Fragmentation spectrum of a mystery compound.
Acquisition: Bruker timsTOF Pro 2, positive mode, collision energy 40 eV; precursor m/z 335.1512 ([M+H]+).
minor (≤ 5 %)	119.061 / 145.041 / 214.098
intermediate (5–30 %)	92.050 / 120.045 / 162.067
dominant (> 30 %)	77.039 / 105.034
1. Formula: C19H18N4O2
2. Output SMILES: n1cc(-c2nc(C3(NC(=O)c4ccccc4)CCC3)no2)ccc1C
3. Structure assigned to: N-{1-[5-(6-methylpyridin-3-yl)-1,2,4-oxadiazol-3-yl]cyclobutyl}benzamide
